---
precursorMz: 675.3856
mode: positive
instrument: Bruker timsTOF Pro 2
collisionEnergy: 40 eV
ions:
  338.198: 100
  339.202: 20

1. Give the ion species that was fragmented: [2M+H]+
2. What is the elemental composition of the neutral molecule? C19H23N5O
3. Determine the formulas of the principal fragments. 338.198 C19H24N5O+
4. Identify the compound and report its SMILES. Cn1cc(C2CN(C(=O)c3ccc4c(c3)ncn4C)CC2(C)C)cn1
5. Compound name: 5-[3,3-dimethyl-4-(1-methyl-1H-pyrazol-4-yl)pyrrolidine-1-carbonyl]-1-methyl-1H-1,3-benzodiazole
